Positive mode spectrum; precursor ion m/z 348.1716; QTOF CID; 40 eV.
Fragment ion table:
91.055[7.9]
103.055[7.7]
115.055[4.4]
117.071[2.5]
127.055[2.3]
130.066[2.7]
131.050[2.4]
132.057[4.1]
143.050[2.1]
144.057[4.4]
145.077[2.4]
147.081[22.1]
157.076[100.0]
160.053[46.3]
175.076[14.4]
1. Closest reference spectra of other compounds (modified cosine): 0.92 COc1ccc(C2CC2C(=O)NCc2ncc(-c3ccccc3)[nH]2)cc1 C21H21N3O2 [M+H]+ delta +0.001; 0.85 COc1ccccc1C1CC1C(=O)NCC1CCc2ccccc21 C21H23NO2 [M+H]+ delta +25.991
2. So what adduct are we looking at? [M+H]+
3. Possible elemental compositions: C12H23FN7O2P (+2.4 ppm), C21H21N3O2 (+2.7 ppm), C14H28ClF2NO4 (-9.1 ppm); 51 CHNOPSFCl formulas within 10 ppm
4. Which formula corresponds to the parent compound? C21H21N3O2
5. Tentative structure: COc1ccccc1C1CC1C(=O)NCc1ncc(-c2ccccc2)[nH]1
